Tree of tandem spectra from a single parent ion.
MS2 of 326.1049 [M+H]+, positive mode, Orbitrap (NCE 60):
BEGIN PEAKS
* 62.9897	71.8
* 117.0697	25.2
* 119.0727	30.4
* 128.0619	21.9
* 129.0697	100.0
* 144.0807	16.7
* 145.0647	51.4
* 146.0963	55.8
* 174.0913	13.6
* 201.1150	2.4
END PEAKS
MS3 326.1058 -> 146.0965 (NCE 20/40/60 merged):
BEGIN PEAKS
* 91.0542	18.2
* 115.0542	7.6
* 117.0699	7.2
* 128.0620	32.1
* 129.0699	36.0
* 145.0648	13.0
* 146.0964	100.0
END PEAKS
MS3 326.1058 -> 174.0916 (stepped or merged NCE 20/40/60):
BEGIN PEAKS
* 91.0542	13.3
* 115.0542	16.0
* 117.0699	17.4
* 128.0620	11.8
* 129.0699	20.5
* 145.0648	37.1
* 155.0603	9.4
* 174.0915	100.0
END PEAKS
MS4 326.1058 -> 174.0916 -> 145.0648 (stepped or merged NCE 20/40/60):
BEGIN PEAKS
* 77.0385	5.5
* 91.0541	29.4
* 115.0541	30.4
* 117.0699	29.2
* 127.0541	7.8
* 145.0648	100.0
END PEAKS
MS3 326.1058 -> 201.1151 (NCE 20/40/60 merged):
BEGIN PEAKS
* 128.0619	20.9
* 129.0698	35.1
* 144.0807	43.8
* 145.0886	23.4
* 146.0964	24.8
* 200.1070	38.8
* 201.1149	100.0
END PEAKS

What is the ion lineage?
C15H20NO5S+ -(C5H8O5S)-> C10H12N+
C15H20NO5S+ -(C4H8O4S)-> C11H12NO+ -(CH3N)-> C10H9O+
C15H20NO5S+ -(C2H5O4S)-> C13H15NO+
Question: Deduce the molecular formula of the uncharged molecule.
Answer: C15H19NO5S
Question: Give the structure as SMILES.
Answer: CC(C(=O)N1CC(C(=O)O)C(c2ccccc2)C1)S(C)(=O)=O
